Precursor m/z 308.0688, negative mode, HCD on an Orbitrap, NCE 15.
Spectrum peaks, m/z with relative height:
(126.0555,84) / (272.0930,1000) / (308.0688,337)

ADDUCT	[M+Cl]-
FORMULA	C15H15NO4
NEUTRAL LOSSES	ClH (hydrogen chloride) to 272.0930
GROUPS	amide, alcohol, benzene ring
SMILES	O=C(NCC1(O)CCC1)c1cc(=O)c2ccccc2o1
